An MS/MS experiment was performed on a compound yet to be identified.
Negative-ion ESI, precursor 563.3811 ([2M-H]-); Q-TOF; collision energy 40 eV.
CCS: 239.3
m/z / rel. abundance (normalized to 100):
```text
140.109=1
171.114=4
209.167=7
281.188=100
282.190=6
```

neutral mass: 282.1943
precursor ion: C30H51N4O6-
fragments: 281.188 C15H25N2O3-; 209.167 C12H21N2O-; 171.114 C8H15N2O2-
formula: C15H26N2O3
rdbe: 4
groups: carboxylic acid; amide; tertiary amine
smiles: O=C(O)CCN1CCCN(C(=O)CC2CCCC2)CC1
